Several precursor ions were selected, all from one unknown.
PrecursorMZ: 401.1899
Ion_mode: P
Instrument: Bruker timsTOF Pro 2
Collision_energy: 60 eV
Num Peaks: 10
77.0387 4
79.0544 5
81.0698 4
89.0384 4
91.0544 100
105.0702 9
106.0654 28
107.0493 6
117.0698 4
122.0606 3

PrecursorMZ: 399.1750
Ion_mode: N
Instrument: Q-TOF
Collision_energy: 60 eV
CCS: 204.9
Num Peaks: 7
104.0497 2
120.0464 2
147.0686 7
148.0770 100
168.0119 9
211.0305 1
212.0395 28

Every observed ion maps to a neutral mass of 400.1826 from 401.1899 as [M+H]+, 400.1823 from 399.1750 as [M-H]-.
Formula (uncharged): C22H28N2O3S. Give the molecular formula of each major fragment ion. from the [M-H]- precursor, 212.0395 C9H10NO3S-; 168.0119 C7H6NO2S-; 148.0770 C9H10NO-; 147.0686 C9H9NO-. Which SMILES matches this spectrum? CC(=O)NCc1ccc(S(=O)(=O)NCC2(c3ccccc3)CCCCC2)cc1.
